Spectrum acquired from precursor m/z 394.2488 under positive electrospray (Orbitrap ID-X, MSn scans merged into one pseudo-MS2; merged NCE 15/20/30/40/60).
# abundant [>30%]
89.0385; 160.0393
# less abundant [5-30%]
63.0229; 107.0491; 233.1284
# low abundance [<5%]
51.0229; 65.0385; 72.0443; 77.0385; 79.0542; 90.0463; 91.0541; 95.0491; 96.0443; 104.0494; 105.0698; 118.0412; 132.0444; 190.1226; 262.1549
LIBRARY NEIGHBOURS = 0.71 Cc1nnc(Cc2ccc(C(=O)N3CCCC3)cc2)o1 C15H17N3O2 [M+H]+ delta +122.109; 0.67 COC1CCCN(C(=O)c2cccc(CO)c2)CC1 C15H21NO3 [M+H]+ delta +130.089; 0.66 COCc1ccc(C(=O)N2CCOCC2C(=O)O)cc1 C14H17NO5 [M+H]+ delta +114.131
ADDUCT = [M+H]+
NEUTRAL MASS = 393.2416
CANDIDATE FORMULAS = C24H31N3O2 (-0.3 ppm), C16H33ClFN7O (-1.0 ppm), C23H36ClNO2 (-4.9 ppm); 19 CHNOPSFCl formulas within 5 ppm
FORMULA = C24H31N3O2
NAME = N-{[4-(diethylcarbamoyl)phenyl]methyl}-3,3-dimethyl-2-phenylazetidine-1-carboxamide
SMILES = CCN(CC)C(=O)c1ccc(CNC(=O)N2CC(C)(C)C2c2ccccc2)cc1
